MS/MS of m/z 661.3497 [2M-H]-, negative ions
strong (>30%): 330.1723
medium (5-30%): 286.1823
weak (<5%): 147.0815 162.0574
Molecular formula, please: C19H25NO4
MS2 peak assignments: 330.1723 C19H24NO4-; 286.1823 C18H24NO2-
SMILES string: O=C(O)CC1CCCN(C(=O)c2ccc(OCC3CC3)cc2)CC1
MS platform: Bruker timsTOF Pro 2
Which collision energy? 20/40/60 eV combined
Collision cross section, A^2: 252.8
